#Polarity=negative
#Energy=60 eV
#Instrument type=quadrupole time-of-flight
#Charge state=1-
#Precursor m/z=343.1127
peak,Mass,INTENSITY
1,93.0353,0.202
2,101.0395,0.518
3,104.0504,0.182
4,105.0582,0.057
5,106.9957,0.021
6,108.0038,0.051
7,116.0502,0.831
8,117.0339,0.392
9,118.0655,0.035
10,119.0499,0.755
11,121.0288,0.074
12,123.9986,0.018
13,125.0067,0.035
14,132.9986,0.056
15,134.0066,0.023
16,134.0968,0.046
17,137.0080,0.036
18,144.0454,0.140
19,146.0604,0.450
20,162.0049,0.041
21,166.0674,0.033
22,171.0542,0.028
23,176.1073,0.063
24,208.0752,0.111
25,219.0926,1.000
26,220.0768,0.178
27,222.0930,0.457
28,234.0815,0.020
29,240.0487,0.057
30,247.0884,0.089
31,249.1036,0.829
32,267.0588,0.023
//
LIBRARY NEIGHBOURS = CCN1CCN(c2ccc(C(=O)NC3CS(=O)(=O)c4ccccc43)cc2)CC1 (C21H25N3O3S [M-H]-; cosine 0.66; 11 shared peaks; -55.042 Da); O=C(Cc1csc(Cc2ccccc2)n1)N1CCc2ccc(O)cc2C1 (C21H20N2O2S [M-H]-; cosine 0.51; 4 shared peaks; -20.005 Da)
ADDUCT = [M-H]-
NEUTRAL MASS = 344.1195
FORMULA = C18H20N2O3S
GROUPS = amide, sulfone, aniline nitrogen, benzene ring
NAME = N-(1,1-dioxo-2,3-dihydro-1lambda6-benzothiophen-3-yl)-4-[ethyl(methyl)amino]benzamide
SMILES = O=C(NC1CS(=O)(=O)c2ccccc21)c1ccc(N(C)CC)cc1
